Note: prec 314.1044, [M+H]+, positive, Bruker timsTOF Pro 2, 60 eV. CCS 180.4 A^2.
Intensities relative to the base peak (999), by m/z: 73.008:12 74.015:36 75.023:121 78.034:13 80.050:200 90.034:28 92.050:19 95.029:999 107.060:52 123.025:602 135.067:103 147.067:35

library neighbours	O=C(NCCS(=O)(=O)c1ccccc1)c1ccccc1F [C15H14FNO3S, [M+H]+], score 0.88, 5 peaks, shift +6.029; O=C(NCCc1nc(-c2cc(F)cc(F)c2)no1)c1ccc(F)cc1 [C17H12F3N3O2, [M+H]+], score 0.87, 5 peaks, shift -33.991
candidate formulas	C15H12FN5O2 (-1.2 ppm), C9H17ClFN5O4 (+5.8 ppm), C11H20FNO6S (-7.7 ppm), C15H15N5OS (-8.3 ppm); 43 CHNOPSFCl formulas within 10 ppm
formula	C15H12FN5O2
fragments	147.067 C7H7N4+, 123.025 C7H4FO+, 95.029 C6H4F+, 75.023 C6H3+
rdbe	12
smiles	O=C(CNC(=O)c1cccc(F)c1)Nc1ccc2[nH]nnc2c1
name	N-(1H-1,2,3-benzotriazol-5-yl)-2-[(3-fluorophenyl)formamido]acetamide
